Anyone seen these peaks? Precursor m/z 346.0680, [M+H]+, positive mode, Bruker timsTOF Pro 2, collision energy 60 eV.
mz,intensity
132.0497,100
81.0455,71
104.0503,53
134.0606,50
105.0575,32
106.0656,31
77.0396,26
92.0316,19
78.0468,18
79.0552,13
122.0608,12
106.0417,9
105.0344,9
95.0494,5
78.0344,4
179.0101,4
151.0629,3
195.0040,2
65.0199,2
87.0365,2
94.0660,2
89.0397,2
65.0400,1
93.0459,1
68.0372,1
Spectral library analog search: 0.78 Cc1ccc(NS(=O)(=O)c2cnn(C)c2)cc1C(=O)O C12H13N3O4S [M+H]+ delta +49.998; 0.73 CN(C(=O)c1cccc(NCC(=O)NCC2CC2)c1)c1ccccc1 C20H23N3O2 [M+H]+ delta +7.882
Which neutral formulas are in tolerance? C12H11F3N5O2P (+1.4 ppm), C13H16NO8P (-1.8 ppm), C9H13ClN9O2P (-3.2 ppm), C13H13F2N3O4S (+3.6 ppm), C8H17ClF4N3O3P (-7.2 ppm); 103 CHNOPSFCl formulas within 10 ppm
Which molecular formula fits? C13H13F2N3O4S
Fragment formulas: 106.0656 C7H8N+; 105.0575 C7H7N+; 95.0494 C6H7O+
Deduced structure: N(c1ccc(C(=O)O)c(C)c1)S(=O)(=O)c1cnn(CC(F)F)c1
